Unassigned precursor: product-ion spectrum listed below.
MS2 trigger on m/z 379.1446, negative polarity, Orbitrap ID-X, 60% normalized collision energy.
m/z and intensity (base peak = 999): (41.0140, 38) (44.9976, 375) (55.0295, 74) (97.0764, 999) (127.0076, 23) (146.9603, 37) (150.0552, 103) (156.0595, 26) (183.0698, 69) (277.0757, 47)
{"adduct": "[M+HCOO]-", "formula": "C16H22N4O2S", "rdbe": "8", "groups": "amide, methoxy, thioether, benzene ring", "smiles": "CCCCn1c(CNC(=O)c2ccc(OC)cc2)nnc1SC"}
